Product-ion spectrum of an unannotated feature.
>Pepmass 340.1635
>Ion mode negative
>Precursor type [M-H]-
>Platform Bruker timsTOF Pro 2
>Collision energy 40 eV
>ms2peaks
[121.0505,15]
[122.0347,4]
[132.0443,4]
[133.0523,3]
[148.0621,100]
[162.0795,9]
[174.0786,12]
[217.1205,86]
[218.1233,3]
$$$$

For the [M-H]- case the neutral comes to 340.1635 + 1.0073 = 341.1708 Da.
formula_candidates=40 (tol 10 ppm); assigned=C15H19N9O; error=-1.4 ppm; rdbe=11
Fragment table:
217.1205 C10H13N6-, loss of C5H5N3O
174.0786 C8H8N5-, loss of C7H10N4O
162.0795 C7H8N5-, loss of C8H10N4O
148.0621 C6H6N5-, loss of C9H12N4O
122.0347 C5H4N3O-, loss of C10H14N6
121.0505 C5H5N4-, loss of C10H13N5O
Fragment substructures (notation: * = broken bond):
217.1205 *N1CCN(c2ncnc3c2cnn3C)CC1
148.0621 *N(*)c1ncnc2c1cnn2C
122.0347 *C(=O)NCc1cc[nH]n1
121.0505 *c1ncnc2c1cnn2*
On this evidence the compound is 4-{1-methyl-1H-pyrazolo[3,4-d]pyrimidin-4-yl}-N-[(1H-pyrazol-3-yl)methyl]piperazine-1-carboxamide (C15H19N9O), SMILES Cn1ncc2c(N3CCN(C(=O)NCc4cc[nH]n4)CC3)ncnc21.
